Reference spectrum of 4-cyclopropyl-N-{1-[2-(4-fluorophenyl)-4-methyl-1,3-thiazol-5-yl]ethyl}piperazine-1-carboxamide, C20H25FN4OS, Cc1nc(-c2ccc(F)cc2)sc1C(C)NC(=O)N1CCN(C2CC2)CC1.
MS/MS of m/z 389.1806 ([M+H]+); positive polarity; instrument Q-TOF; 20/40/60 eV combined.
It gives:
# big peaks [>30%]
220.0593 [C12H11FNS+], 263.0657 [C13H12FN2OS+], 127.1238 [C7H15N2+], 194.0444 [C10H9FNS+], 153.1033 [C8H13N2O+]
# mid-size peaks [5-30%]
196.1454 [C10H18N3O+], 389.1817 [C20H26FN4OS+], 219.0393 [C11H8FN2S+]
# small peaks [<5%]
193.0365
CCS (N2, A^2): 203.3
